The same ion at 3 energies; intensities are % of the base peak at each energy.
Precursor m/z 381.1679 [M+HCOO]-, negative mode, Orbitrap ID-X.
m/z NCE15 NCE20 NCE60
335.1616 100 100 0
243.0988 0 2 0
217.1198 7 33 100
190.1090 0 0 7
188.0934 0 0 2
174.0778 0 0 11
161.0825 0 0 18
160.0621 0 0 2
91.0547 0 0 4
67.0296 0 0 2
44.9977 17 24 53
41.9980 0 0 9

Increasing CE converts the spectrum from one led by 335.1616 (C18H19N6O-) to one led by 217.1198 (C10H13N6-).
fragments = 335.1616 C18H19N6O-, 217.1198 C10H13N6-, 174.0778 C8H8N5-, 161.0825 C8H9N4-
formula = C18H20N6O
smiles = Cc1nc(NCCNC(=O)Cc2ccccc2)cc(-n2cccn2)n1
